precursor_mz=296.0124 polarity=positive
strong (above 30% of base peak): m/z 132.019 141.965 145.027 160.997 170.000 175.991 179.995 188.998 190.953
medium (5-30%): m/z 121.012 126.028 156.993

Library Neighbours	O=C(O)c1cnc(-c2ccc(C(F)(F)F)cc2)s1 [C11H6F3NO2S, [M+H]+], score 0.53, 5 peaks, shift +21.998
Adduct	[M+H]+
Neutral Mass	295.0045
Candidate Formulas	C11H9ClF3NOS (+2.0 ppm), C11H6FN3O4S (-4.0 ppm), C8H8Cl2FN5O2 (+4.1 ppm), C7H12Cl2FNO6 (+8.7 ppm); 61 CHNOPSFCl formulas within 10 ppm
Formula	C11H9ClF3NOS
Smiles	c1(C(F)(F)F)cc(S(=O)CCCC#N)ccc1Cl
Instrument	Bruker timsTOF Pro 2
Collision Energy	60 eV
Ccs	158.8
